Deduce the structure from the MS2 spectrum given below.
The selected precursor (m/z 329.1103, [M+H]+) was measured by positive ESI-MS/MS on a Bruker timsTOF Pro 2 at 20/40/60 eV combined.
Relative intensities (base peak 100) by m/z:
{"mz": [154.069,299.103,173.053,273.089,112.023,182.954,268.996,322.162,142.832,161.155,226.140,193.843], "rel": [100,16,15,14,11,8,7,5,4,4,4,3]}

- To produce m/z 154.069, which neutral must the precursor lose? C5H9N3O2S
- So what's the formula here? C13H20N4O2S2
- In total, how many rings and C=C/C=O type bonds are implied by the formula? 6
- Predicted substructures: sulfonamide, pyrazole, thiazole
- Give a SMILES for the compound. c1(S(=O)(=O)NC(C)(CC)c2nc(C)cs2)cnn(CC)c1
